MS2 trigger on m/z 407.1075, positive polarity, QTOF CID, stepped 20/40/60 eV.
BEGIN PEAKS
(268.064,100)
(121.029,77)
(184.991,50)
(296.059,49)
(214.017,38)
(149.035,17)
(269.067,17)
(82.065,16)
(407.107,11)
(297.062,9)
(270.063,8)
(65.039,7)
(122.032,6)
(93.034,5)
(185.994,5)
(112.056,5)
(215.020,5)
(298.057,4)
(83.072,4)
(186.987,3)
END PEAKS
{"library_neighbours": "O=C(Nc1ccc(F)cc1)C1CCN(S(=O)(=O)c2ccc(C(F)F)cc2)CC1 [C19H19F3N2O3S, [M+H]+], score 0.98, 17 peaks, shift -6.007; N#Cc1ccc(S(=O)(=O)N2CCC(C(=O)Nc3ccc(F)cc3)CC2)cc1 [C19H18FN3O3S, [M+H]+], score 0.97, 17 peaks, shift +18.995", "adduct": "[M+H]+", "candidate_formulas": "C19H19FN2O5S (+0.9 ppm), C12H27N2O7PS2 (+1.2 ppm), C14H22N4O6S2 (+5.3 ppm); 218 CHNOPSFCl formulas within 10 ppm", "formula": "C19H19FN2O5S", "groups": "carboxylic acid; amide; sulfonamide; benzene ring; piperidine; aryl fluoride", "smiles": "O=C(O)c1ccc(S(=O)(=O)N2CCC(C(=O)Nc3ccc(F)cc3)CC2)cc1"}
